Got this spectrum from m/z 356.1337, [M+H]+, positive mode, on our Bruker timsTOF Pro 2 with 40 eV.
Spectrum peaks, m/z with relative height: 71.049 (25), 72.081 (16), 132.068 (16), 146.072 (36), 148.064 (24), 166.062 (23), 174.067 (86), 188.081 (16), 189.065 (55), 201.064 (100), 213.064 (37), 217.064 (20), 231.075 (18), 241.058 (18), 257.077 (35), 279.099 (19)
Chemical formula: C15H16F3N5O2. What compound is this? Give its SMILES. O=C(Nc1ccccc1NCC(F)(F)F)c1cn(C2CCOC2)nn1.
